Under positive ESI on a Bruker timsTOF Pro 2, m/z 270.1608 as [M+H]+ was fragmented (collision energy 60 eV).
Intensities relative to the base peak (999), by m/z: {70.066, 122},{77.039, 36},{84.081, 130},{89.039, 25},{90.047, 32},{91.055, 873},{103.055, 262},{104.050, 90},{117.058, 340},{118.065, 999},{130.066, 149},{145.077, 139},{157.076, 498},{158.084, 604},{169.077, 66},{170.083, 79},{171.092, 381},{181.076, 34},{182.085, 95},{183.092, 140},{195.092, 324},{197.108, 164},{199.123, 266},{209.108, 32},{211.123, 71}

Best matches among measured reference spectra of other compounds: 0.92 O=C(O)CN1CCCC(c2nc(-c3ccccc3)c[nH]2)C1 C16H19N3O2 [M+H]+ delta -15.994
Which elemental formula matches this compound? C16H19N3O
Fragment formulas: 158.084 C10H10N2+, 157.076 C10H9N2+, 118.065 C8H8N+
Which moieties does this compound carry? amide, benzene ring, piperidine, imidazole
What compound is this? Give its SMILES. C1(c2nc(-c3ccccc3)c[nH]2)CCCN(C(C)=O)C1
Name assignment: 1-[3-(4-phenyl-1H-imidazol-2-yl)piperidin-1-yl]ethan-1-one
